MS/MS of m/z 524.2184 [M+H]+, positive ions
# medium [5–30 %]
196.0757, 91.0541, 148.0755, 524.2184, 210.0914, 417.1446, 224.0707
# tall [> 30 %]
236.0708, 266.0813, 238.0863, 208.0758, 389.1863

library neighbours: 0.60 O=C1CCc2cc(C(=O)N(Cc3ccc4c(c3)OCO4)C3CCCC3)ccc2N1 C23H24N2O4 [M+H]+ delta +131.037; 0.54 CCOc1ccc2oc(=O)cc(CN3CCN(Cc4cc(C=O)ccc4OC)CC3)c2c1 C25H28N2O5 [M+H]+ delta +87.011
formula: C31H29N3O5
precursor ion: C31H30N3O5+
fragments: 266.0813 C16H12NO3+; 238.0863 C15H12NO2+; 236.0708 C15H10NO2+
class: Diazanaphthalenes / Benzodiazines
groups: amide; lactam; phenol; methoxy; aniline nitrogen; benzene ring
smiles: COc1ccc(C2Nc3cccc(O)c3C(=O)N2Cc2ccccc2)cc1COc1ccc(NC(C)=O)cc1
instrument: Orbitrap ID-X, MSn scans merged into one pseudo-MS2
collision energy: stepped or merged NCE 20/30/40/60
